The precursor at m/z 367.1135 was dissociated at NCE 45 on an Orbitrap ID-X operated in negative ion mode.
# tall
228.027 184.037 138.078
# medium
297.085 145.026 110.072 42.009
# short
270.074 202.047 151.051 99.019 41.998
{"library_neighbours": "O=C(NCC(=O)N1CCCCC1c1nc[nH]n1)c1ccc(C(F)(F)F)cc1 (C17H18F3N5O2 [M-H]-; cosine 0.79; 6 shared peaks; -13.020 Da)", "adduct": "[M-H]-", "candidate_formulas": "C15H15F3N6O2 (-0.2 ppm), C13H24ClF3O6 (-1.6 ppm), C11H24Cl2F2N4O3 (+3.9 ppm); 58 CHNOPSFCl formulas within 5 ppm", "formula": "C15H15F3N6O2", "fragments": "297.085 C14H12F3N2O2-, 270.074 C13H11F3NO2-, 41.998 CNO-", "diagnostic_ions": "41.998 = cyanate", "smiles": "O=C(NCC(=O)N1CCCC1c1nn[nH]n1)c1ccc(C(F)(F)F)cc1"}
